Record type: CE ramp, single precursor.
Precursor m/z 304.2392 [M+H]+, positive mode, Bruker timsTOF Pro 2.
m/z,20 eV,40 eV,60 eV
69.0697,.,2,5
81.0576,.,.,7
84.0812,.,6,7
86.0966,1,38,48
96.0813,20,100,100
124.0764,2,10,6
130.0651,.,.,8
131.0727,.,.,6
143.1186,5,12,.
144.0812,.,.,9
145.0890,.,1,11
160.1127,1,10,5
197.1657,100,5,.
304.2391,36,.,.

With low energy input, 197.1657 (C11H21N2O+) is the prominent product ion; with high energy input, 96.0813 (C6H10N+) is.
Suggest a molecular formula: C18H29N3O. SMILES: Cc1ccccc1NC1CCN(CC(=O)NCC(C)C)CC1.
